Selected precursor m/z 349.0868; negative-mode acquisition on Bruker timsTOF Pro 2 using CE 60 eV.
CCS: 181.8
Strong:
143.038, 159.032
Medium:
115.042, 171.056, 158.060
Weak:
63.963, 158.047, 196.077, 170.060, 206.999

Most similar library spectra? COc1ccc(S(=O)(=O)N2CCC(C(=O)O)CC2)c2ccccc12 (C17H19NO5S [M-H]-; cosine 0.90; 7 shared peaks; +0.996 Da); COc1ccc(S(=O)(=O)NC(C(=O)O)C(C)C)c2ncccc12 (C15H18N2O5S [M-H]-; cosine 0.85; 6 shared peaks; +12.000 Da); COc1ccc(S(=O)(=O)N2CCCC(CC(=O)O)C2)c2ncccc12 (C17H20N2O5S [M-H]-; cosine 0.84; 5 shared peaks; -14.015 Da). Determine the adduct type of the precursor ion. [M-H]-. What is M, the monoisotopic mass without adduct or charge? 350.0936. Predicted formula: C16H18N2O5S. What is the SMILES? O(C)c1ccc(S(=O)(=O)N2CCC(C(=O)O)CC2)c2ncccc12. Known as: 1-[(5-methoxyquinolin-8-yl)sulfonyl]piperidine-4-carboxylic acid.
